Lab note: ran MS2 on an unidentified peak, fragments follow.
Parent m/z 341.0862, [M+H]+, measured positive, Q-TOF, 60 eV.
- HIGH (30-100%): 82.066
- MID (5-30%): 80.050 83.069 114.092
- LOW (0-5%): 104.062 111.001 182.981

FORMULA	C15H21BrN2O2
SMILES	COC1CC(C(=O)NCc2cc(Br)ccc2C)N(C)C1
